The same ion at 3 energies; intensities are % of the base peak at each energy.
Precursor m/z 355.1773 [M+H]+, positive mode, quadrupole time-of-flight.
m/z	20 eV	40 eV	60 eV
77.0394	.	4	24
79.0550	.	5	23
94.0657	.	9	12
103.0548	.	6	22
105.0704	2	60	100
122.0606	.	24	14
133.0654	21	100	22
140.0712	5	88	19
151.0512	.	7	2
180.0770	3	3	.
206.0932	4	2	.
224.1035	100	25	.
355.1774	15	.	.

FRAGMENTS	133.0654 C9H9O+; 122.0606 C7H8NO+; 105.0704 C8H9+; 103.0548 C8H7+; 94.0657 C6H8N+; 77.0394 C6H5+
FORMULA	C19H22N4O3
SMILES	Cc1ccc(C)c(C(=O)N2CC(N3CC(c4nc(C)no4)CC3=O)C2)c1
NAME	1-[1-(2,5-dimethylbenzoyl)azetidin-3-yl]-4-(3-methyl-1,2,4-oxadiazol-5-yl)pyrrolidin-2-one
